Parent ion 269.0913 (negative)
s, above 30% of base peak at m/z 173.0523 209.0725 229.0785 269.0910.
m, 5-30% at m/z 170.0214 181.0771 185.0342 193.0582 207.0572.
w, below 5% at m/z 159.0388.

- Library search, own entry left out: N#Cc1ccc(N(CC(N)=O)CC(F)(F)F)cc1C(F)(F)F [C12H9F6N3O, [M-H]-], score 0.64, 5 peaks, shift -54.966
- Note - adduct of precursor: [M-H]-
- MONOISOTOPIC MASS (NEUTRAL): 270.0980
- Elemental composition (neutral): C13H13F3N2O
- 2D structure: N#Cc1cc(NC2CCCC2O)ccc1C(F)(F)F
- MS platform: Bruker timsTOF Pro 2
- Energy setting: 20 eV
- Collision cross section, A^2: 154.0
